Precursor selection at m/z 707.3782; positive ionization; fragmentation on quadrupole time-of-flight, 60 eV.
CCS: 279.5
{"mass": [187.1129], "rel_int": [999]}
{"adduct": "[2M+H]+", "neutral_mass": "353.1852", "formula": "C19H23N5O2", "smiles": "n1(C2CN(C(=O)c3ccc(C4CCCCC4)cc3)C2)cc(C(N)=O)nn1", "name": "1-[1-(4-cyclohexylbenzoyl)azetidin-3-yl]-1H-1,2,3-triazole-4-carboxamide"}
